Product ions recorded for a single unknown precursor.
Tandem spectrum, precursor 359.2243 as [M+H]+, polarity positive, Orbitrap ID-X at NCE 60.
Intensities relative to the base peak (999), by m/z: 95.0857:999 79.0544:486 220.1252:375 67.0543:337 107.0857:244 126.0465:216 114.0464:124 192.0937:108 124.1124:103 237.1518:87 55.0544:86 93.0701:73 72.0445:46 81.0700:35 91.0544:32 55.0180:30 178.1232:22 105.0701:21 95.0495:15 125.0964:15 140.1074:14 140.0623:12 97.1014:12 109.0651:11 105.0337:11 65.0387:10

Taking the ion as [M+H]+, the neutral mass is 359.2243 - 1.0073 = 358.2170 Da.
18 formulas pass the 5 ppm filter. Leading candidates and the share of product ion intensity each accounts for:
C20H27FN4O +0.4 ppm, 100%
C17H28F2N4O2 -2.8 ppm, 97%
C18H32FN2O2P -4.2 ppm, 100%
Tied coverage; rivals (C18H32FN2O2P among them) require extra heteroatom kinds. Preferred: C20H27FN4O, +0.4 ppm, RDBE 9.
Peak-by-peak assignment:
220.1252 C12H15FN3+, loss of C8H13NO
192.0937 C10H11FN3+, loss of C10H17NO
126.0465 C5H5FN3+, loss of C15H23NO
124.1124 C8H14N+, loss of C12H14FN3O
114.0464 C4H5FN3+, loss of C16H23NO
107.0857 C8H11+, loss of C12H17FN4O
95.0857 C7H11+, loss of C13H17FN4O
79.0544 C6H7+, loss of C14H21FN4O
67.0543 C5H7+, loss of C15H21FN4O
Observed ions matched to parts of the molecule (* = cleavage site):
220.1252 *C12CCCC1N(c1cc(F)ncn1)CCC2
126.0465 *CN(*)c1cc(F)ncn1
124.1124 *N1CCCC2(*)CCCC12
114.0464 *N(*)c1cc(F)ncn1
Result: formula C20H27FN4O, SMILES O=C(NC12CCCC1N(c1cc(F)ncn1)CCC2)C1CC2CCCC21
